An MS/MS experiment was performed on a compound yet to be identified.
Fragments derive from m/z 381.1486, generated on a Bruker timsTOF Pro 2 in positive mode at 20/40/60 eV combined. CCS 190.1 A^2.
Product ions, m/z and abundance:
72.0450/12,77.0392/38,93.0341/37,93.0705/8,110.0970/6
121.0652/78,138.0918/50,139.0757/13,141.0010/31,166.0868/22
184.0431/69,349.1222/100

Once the [M+H]+ adduct is accounted for, M = 381.1486 - 1.0073 = 380.1413 Da.
Accurate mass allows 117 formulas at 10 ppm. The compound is C18H24N2O5S (+1.9 ppm, 8 rings plus double bonds).
Fragment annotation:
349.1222 C17H21N2O4S+, loss of methanol (CH4O)
184.0431 C8H10NO2S+, loss of C10H15NO3
138.0918 C8H12NO+, loss of C10H13NO4S
121.0652 C8H9O+, loss of C10H16N2O4S
77.0392 C6H5+, loss of C12H20N2O5S; phenyl
Substructure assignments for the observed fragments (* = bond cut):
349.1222 *C(=O)C1C2CCC(C2)C1NC(=O)C(C)NS(=O)(=O)c1ccccc1
184.0431 *C(C)NS(=O)(=O)c1ccccc1
121.0652 *C(=O)C1C2CCC(C2)C1*
77.0392 *c1ccccc1
Everything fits COC(=O)C1C2CCC(C2)C1NC(=O)C(C)NS(=O)(=O)c1ccccc1, a C18H24N2O5S molecule.
Stereochemical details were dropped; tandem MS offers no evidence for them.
